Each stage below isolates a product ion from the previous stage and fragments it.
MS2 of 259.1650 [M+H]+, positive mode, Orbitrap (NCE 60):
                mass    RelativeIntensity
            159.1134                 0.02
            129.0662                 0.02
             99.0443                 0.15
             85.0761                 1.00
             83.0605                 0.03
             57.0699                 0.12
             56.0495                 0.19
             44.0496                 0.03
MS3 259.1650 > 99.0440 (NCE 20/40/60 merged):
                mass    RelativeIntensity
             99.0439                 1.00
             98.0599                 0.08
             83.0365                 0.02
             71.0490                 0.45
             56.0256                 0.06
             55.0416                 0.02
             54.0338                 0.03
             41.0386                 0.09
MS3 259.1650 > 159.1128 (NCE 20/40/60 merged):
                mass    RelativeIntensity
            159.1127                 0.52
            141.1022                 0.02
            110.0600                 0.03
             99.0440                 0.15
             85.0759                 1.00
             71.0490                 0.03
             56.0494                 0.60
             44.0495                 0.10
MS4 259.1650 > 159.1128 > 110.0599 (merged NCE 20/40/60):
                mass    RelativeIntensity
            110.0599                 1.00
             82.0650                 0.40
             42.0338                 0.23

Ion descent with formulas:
C12H23N2O4+ -(C7H16N2O2)-> C5H7O2+
C12H23N2O4+ -(C5H8O2)-> C7H15N2O2+ -(CH7NO)-> C6H8NO+
- What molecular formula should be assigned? C12H22N2O4
- SMILES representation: COC(=O)CC1CNCCN1C(=O)OC(C)(C)C
